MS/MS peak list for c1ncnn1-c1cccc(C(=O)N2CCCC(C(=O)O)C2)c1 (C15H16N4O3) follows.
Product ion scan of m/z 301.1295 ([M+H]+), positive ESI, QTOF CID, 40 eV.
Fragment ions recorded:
- strong [> 30 %]: 172.051, 145.042, 144.057
- medium [5–30 %]: 117.046, 90.034
- weak [≤ 5 %]: 190.062
CCS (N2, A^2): 171.4
